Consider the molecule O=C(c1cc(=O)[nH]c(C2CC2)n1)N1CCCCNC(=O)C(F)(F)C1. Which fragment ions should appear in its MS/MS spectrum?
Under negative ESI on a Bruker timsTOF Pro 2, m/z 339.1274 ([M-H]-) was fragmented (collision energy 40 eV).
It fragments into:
strong (>30%): 135.020 [C6H3N2O2-] 135.056 [C7H7N2O-] 160.052 202.062 232.073
medium (5-30%): 159.056 178.062 230.094
CCS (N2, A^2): 173.8
